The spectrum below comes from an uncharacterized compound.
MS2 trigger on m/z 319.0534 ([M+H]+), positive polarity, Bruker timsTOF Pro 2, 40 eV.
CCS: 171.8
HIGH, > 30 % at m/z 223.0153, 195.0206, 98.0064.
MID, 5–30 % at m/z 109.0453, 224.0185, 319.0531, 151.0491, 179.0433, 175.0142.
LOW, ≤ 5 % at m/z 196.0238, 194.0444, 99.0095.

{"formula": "C13H10F4N2OS", "groups": "amide, benzene ring, thiazole, trifluoromethyl, aryl fluoride", "name": "2-[(4-fluorophenyl)methyl]-N-(2,2,2-trifluoroethyl)-1,3-thiazole-5-carboxamide", "smiles": "O=C(NCC(F)(F)F)c1cnc(Cc2ccc(F)cc2)s1"}
